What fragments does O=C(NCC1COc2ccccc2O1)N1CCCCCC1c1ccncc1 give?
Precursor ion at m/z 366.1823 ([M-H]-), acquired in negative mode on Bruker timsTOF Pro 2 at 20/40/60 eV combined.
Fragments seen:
mz,intensity,formula
78.036,16,C5H4N-
108.023,14,
109.030,83,C6H5O2-
190.051,7,C10H8NO3-
218.130,3,C12H16N3O-
366.183,100,C21H24N3O3-
Ion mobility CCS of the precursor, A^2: 194.9
